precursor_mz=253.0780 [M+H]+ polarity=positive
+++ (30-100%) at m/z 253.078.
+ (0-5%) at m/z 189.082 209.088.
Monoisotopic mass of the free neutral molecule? 252.0710
Formula: C12H10F2N2O2
What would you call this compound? 5-(difluoromethyl)-3-methyl-1-phenyl-1H-pyrazole-4-carboxylic acid
Structure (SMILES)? Cc1nn(-c2ccccc2)c(C(F)F)c1C(=O)O
Instrument: Orbitrap ID-X
CE: NCE 20
